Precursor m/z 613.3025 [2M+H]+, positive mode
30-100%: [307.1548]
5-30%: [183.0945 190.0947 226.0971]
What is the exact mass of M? 306.1481
So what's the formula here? C18H18N4O
Which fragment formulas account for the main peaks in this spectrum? 307.1548 C18H19N4O+; 226.0971 C13H12N3O+
Proposed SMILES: Cn1cccc1C(=O)N1CCc2c(cnn2-c2ccccc2)C1
Instrument: Bruker timsTOF Pro 2
Which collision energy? 40 eV
CCS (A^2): 256.4
